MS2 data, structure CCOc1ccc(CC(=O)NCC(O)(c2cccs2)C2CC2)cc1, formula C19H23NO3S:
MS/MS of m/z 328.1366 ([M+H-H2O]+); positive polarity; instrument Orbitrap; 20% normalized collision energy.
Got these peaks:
166.0685 (100, C9H12NS+), 149.0418 (8, C9H9S+), 135.0803 (10, C9H11O+)
